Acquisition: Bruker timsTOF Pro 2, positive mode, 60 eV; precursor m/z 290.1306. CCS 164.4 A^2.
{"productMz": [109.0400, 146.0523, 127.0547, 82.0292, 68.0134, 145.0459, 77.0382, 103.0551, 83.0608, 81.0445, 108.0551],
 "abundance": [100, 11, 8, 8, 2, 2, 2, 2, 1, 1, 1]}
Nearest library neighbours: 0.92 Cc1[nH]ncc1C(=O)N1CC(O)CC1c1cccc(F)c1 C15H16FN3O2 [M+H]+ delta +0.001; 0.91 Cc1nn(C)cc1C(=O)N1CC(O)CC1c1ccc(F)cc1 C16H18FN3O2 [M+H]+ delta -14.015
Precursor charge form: [M+H]+
Possible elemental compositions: C15H16FN3O2 (+2.3 ppm), C10H22F2NO4P (-7.4 ppm), C9H21ClFN3O4 (+9.9 ppm); 25 CHNOPSFCl formulas within 10 ppm
Write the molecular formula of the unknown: C15H16FN3O2
Which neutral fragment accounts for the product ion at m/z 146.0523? C5H10N3O2
Key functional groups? amide, alcohol, benzene ring, pyrrolidine, pyrazole, aryl fluoride
2D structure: c1(F)ccc(C2CC(O)CN2C(=O)c2cn[nH]c2C)cc1
